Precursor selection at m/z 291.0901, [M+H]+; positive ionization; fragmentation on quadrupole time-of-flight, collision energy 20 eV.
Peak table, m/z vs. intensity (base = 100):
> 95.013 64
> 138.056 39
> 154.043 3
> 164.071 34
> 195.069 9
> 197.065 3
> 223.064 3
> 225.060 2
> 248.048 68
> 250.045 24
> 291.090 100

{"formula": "C15H15ClN2O2", "smiles": "O=C(c1ccco1)N1CCN(c2cccc(Cl)c2)CC1"}
